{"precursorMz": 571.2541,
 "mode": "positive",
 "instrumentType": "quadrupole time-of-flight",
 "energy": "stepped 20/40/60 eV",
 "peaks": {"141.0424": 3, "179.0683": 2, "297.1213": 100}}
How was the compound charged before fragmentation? [2M+Na]+
Neutral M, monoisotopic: 274.1317
Q: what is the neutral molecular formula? C15H18N2O3
Major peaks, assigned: 297.1213 C15H18N2NaO3+
2D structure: CCC(CC)(CC(=O)Nc1cccc(C#N)c1)C(=O)O
